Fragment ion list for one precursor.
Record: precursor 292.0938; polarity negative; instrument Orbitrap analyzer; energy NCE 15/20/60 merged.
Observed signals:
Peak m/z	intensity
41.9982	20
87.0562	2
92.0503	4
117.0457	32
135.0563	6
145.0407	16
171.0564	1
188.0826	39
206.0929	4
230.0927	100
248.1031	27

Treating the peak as [M-H]- leaves a neutral of 292.0938 + 1.0073 = 293.1011 Da.
Within 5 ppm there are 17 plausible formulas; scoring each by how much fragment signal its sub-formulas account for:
C13H15N3O5 -0.3 ppm, 100%
C9H19F3NO4P +2.4 ppm, 75%
C8H16ClN7O3 +2.6 ppm, 66%
C8H15F4N3O4 +4.1 ppm, 75%
C14H11N7O -4.9 ppm, 88%
Result: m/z 248.1031 explained (C12H14N3O3-, C13H15N3O5); not explained (C14H11N7O).
Note: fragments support C13H15N3O5 best. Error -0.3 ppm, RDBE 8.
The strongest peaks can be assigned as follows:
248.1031 C12H14N3O3-, loss of carbon dioxide (CO2)
230.0927 C12H12N3O2-, loss of CH2O3
188.0826 C10H10N3O-, loss of C3H4O4
145.0407 C8H5N2O-, loss of C5H9NO4
135.0563 C7H7N2O-, loss of C6H7NO4
117.0457 C7H5N2-, loss of C6H9NO5
41.9982 CNO-, loss of C12H14N2O4; cyanate
Interpreted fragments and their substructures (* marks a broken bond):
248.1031 *CC(=O)NC(C)C(=O)Nc1ccccc1C(N)=O
135.0563 *Nc1ccccc1C(N)=O
Identity: 3-[[1-(2-carbamoylanilino)-1-oxopropan-2-yl]amino]-3-oxopropanoic acid, C13H15N3O5, structure CC(NC(=O)CC(=O)O)C(=O)Nc1ccccc1C(N)=O.
Compound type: Benzene and substituted derivatives
